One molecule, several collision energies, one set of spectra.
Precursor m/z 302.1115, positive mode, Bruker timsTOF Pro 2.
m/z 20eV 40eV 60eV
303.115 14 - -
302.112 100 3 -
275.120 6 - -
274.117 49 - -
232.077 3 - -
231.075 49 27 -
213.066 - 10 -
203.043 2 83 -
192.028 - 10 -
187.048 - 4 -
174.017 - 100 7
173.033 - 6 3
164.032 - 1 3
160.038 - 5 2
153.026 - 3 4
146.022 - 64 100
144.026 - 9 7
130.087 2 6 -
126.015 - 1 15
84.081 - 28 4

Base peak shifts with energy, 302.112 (C13H15F3N3O2+) first, then 146.022 (C6H3F3N+) at the top of the ramp.
Adduct	[M+H]+
Fragments	274.117 C12H15F3N3O+, 231.075 C10H10F3N2O+, 203.043 C8H6F3N2O+, 174.017 C7H3F3NO+, 146.022 C6H3F3N+, 126.015 C6H2F2N+, 84.081 C5H10N+
Formula	C13H14F3N3O2
Smiles	CC1C(=O)NCCCN1C(=O)c1cccc(C(F)(F)F)n1
